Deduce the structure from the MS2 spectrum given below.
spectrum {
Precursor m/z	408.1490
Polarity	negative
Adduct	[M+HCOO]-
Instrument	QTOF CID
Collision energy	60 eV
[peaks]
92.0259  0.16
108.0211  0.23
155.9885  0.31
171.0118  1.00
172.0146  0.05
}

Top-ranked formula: C19H25NO4S
Functional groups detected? amide, benzene ring
What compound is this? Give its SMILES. CS(=O)(=O)c1ccc(OCC(=O)NC23CC4CC(CC(C4)C2)C3)cc1
